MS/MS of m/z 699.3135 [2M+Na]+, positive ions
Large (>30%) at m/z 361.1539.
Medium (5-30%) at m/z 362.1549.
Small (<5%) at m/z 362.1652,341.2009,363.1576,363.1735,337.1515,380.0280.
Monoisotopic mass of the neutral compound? 338.1630
Write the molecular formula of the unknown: C20H22N2O3
Instrument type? Bruker timsTOF Pro 2
Energy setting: 20/40/60 eV combined
